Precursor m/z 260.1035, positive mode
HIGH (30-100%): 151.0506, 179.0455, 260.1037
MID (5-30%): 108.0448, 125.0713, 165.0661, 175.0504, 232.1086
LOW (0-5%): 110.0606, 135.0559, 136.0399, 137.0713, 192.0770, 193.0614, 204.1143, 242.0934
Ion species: [M+H]+. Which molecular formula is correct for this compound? C13H13N3O3. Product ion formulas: 232.1086 C12H14N3O2+; 151.0506 C7H7N2O2+; 125.0713 C6H9N2O+; 110.0606 C6H8NO+; 108.0448 C6H6NO+. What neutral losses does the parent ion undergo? CO (carbon monoxide) to 232.1086. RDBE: 9. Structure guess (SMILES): COc1ccnc(NC(=O)c2cc(C3CC3)no2)c1. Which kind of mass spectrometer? Bruker timsTOF Pro 2. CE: 20 eV. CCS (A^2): 161.4.
